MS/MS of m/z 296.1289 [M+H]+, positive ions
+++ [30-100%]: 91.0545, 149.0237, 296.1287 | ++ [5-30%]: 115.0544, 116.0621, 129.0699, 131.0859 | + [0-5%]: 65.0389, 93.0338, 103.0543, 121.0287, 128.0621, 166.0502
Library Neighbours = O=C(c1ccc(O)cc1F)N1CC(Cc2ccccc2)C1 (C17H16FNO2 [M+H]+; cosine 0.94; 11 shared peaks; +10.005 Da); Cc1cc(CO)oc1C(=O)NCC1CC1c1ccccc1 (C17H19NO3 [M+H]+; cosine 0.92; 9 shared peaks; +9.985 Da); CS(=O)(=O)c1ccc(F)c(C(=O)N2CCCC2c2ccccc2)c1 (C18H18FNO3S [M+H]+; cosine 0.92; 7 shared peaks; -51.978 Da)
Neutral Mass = 295.1208
Formula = C18H17NO3
Fragments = 149.0237 C8H5O3+; 131.0859 C10H11+; 91.0545 C7H7+
Smiles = O=C(NCC1Cc2ccccc2C1)c1cccc2c1OCO2
Name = N-[(2,3-dihydro-1H-inden-2-yl)methyl]-1,3-dioxaindane-4-carboxamide
Instrument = Bruker timsTOF Pro 2
Collision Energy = stepped 20/40/60 eV
Ccs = 163.6
